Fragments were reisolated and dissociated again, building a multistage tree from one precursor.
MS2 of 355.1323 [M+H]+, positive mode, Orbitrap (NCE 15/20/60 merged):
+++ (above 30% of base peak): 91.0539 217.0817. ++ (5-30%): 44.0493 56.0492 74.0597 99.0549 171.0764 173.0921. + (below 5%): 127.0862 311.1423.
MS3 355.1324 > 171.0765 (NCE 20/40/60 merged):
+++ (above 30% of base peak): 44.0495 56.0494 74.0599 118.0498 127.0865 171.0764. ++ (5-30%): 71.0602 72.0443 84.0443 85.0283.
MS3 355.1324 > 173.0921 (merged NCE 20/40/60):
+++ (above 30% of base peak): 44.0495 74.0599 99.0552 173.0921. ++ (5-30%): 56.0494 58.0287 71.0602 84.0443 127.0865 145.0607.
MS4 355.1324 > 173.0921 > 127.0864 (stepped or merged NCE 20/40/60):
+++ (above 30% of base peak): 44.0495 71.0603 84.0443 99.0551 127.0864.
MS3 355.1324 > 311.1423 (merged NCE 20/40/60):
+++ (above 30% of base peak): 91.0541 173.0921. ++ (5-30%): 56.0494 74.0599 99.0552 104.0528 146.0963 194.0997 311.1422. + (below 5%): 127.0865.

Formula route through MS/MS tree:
C16H23N2O5S+ -(C9H12O2S)-> C7H11N2O3+
C16H23N2O5S+ -(C9H10O2S)-> C7H13N2O3+ -(CH2O2)-> C6H11N2O+
C16H23N2O5S+ -(CO2)-> C15H23N2O3S+
Question: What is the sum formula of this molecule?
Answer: C16H22N2O5S
Question: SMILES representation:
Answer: CSCCC(NC(=O)OCc1ccccc1)C(=O)NC(C)C(=O)O
